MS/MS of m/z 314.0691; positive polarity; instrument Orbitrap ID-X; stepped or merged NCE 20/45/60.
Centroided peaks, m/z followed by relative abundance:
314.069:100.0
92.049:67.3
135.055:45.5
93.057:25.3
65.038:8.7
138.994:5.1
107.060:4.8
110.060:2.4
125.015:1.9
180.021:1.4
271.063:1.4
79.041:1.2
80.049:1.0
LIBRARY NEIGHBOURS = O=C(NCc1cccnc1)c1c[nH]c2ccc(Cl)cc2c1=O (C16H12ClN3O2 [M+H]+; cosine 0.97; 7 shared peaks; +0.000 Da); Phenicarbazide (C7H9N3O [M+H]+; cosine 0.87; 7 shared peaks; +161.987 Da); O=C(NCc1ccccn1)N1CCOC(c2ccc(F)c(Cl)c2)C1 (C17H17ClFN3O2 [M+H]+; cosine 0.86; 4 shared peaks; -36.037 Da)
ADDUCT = [M+H]+
CANDIDATE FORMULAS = C16H12ClN3O2 (+0.1 ppm), C10H17Cl2F4NO (-1.6 ppm), C13H13ClFN3O3 (-3.6 ppm); 29 CHNOPSFCl formulas within 5 ppm
FORMULA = C16H12ClN3O2
FRAGMENTS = 135.055 C7H7N2O+; 107.060 C6H7N2+; 93.057 C6H7N+; 92.049 C6H6N+
SMILES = O=C(NCc1cccnc1)c1cc(-c2ccccc2Cl)on1
